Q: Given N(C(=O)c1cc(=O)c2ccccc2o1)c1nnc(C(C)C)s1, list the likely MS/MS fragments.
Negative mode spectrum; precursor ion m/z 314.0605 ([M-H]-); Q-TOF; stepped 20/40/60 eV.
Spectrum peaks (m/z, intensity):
Short	77.0398 / 101.0396
Tall	145.0297 / 213.0307 / 314.0605
